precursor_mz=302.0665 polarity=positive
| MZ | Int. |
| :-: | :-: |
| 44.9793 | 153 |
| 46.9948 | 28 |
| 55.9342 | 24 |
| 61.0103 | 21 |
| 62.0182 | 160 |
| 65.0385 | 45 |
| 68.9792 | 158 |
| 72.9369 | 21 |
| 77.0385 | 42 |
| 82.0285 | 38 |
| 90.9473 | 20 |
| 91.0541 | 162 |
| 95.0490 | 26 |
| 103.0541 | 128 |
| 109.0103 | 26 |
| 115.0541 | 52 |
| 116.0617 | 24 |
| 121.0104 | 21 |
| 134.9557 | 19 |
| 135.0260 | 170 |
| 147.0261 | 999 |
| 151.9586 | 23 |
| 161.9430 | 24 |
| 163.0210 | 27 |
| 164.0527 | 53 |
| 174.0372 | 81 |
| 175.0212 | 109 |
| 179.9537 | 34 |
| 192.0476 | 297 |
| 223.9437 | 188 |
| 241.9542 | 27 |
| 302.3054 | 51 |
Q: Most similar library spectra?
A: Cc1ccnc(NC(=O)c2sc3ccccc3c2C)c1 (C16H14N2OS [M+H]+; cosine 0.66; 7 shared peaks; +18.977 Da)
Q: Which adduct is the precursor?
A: [M+H]+
Q: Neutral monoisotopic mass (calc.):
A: 301.0595
Q: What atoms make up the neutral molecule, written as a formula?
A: C16H15NOS2
Q: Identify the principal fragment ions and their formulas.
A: 192.0476 C10H10NOS+, 147.0261 C9H7S+, 135.0260 C8H7S+
Q: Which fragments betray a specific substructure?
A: 77.0385 = phenyl
Q: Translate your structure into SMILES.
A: O=C1NCCC1(Sc1ccccc1)Sc1ccccc1
Q: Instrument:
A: Orbitrap ID-X, MSn scans merged into one pseudo-MS2
Q: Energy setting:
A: stepped or merged NCE 20/30/40/60
